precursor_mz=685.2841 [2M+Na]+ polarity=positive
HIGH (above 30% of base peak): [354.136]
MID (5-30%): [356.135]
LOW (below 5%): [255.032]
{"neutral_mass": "331.1467", "formula": "C16H21N5OS", "smiles": "CC1CCN(C(=O)C(C)Sc2n[nH]c(-c3ccccn3)n2)CC1", "instrument": "Bruker timsTOF Pro 2", "collision_energy": "40 eV", "ccs": "254.7"}
